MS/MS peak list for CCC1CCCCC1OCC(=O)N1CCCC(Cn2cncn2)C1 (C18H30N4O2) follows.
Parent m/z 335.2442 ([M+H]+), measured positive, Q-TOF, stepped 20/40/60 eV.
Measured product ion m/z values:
335.245 2
225.136 100
156.103 30
111.118 4
98.097 18
CCS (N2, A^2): 183.4
